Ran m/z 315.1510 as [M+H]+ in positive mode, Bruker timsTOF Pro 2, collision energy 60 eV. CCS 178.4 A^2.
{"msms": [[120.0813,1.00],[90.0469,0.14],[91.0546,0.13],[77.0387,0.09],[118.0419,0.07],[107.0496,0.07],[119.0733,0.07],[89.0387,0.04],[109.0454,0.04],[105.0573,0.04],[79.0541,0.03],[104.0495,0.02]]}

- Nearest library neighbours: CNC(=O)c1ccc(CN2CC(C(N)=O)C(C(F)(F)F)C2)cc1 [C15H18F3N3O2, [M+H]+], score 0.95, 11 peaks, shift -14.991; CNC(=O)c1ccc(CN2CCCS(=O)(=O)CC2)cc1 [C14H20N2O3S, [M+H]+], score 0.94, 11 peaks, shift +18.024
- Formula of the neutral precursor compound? C18H19FN2O2
- What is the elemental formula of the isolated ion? C18H20FN2O2+
- SMILES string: CN(Cc1ccc(C(=O)NC)cc1)C(=O)Cc1ccccc1F
- State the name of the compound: 4-{[2-(2-fluorophenyl)-N-methylacetamido]methyl}-N-methylbenzamide
